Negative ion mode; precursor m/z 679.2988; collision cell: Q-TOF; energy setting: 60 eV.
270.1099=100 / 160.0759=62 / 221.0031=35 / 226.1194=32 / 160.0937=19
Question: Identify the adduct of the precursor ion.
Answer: [2M-H]-
Question: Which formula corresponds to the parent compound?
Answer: C18H20N4O3
Question: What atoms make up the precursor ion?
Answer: C36H39N8O6-
Question: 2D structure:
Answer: O=C(NC1CC(C(=O)O)CC1n1ccnn1)c1ccc(C2CC2)cc1
Question: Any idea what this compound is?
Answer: (3R,4S)-3-(4-cyclopropylbenzamido)-4-(1H-1,2,3-triazol-1-yl)cyclopentane-1-carboxylic acid
